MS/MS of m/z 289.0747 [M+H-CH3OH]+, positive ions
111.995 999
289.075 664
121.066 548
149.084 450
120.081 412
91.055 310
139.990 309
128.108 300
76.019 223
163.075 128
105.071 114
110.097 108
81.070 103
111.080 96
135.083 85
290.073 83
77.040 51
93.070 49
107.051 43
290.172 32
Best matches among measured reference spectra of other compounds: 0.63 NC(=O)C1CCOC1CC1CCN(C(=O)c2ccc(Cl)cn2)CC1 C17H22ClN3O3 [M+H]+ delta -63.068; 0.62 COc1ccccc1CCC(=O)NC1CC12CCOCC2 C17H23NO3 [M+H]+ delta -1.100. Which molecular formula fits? C16H17ClN2O3. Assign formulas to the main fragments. 139.990 C6H3ClNO+; 121.066 C8H9O+; 120.081 C8H10N+; 111.995 C5H3ClN+; 91.055 C7H7+. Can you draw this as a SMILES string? COCc1ccc(C2CCCN2C(=O)c2cncc(Cl)c2)o1. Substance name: 3-chloro-5-{2-[5-(methoxymethyl)furan-2-yl]pyrrolidine-1-carbonyl}pyridine. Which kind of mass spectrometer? Bruker timsTOF Pro 2. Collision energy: 20/40/60 eV combined. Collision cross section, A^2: 170.2.
